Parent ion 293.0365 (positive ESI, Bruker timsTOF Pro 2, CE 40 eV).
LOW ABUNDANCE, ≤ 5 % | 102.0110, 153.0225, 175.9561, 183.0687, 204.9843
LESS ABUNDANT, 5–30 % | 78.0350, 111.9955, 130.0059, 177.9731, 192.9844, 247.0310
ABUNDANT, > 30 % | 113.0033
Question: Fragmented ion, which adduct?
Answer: [M+H]+
Question: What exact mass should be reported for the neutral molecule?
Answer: 292.0285
Question: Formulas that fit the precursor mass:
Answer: C8H7ClF2N6O2 (+1.8 ppm), C10H13ClN2O4S (+2.6 ppm), C8H9F5N2O2S (-4.3 ppm), C8H15ClFO6P (+4.6 ppm); 70 CHNOPSFCl formulas within 10 ppm
Question: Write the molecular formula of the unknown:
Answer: C10H13ClN2O4S
Question: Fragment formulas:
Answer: 247.0310 C9H12ClN2O2S+; 177.9731 C5H5ClNO2S+; 111.9955 C5H3ClN+
Question: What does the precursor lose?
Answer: CH2O2 (formic acid (or H2O + CO)) to 247.0310
Question: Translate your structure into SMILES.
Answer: Clc1cncc(S(=O)(=O)NC(CCC)C(=O)O)c1
